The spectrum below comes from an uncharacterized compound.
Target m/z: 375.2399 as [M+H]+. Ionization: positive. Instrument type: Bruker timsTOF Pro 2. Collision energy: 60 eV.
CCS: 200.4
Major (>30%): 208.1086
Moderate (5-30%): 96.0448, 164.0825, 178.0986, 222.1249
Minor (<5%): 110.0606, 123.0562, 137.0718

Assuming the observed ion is [M+H]+, M is 375.2399 - 1.0073 = 374.2326 Da.
Accurate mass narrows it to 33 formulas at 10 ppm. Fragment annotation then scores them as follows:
C13H30N10OS +0.4 ppm, 100%
C18H35N2O4P -2.2 ppm, 100%
C20H30N4O3 +2.2 ppm, 100%
C16H26N10O +9.4 ppm, 100%
Fragment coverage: C20H30N4O3 equals C16H26N10O. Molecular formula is C20H30N4O3 (+2.2 ppm, RDBE 8).
Diagnostic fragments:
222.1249 C11H16N3O2+, loss of C9H15NO
208.1086 C10H14N3O2+, loss of C10H17NO
178.0986 C9H12N3O+, loss of C11H19NO2
164.0825 C8H10N3O+, loss of C12H21NO2
110.0606 C6H8NO+, loss of C14H23N3O2
96.0448 C5H6NO+, loss of C15H25N3O2
Substructures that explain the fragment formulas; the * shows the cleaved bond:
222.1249 *CCc1c(C)nc(N2CCOCC2)[nH]c1=O
208.1086 *Cc1c(C)nc(N2CCOCC2)[nH]c1=O
96.0448 *CC(=O)N(*)C1CC1
Note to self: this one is Cc1nc(N2CCOCC2)[nH]c(=O)c1CCC(=O)N(C1CC1)C(C)C1CC1, C20H30N4O3.
